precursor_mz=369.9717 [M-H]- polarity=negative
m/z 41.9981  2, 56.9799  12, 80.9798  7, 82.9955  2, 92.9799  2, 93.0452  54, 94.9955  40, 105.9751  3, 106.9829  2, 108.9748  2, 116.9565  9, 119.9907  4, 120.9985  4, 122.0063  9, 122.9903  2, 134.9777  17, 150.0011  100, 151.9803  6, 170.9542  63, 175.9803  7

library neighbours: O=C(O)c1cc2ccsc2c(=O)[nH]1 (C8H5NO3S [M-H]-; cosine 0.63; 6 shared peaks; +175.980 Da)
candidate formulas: C14H5N5O4S2 (+1.8 ppm), C13H10ClN3O4S2 (-3.1 ppm), C13HF4N3O6 (-3.2 ppm); 67 CHNOPSFCl formulas within 5 ppm
formula: C13H10ClN3O4S2
fragments: 150.0011 C7H4NOS-, 116.9565 C4H2ClS-, 93.0452 C5H5N2-, 80.9798 C4HS-
rdbe: 10
class: Organic acids and derivatives > Carboxylic acids and derivatives > Amino acids, peptides, and analogues
smiles: CN1C(C(=O)Nc2ccccn2)=C(O)c2sc(Cl)cc2S1(=O)=O
name: Lornoxicam
instrument: Orbitrap ID-X
collision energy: 60% (normalized)
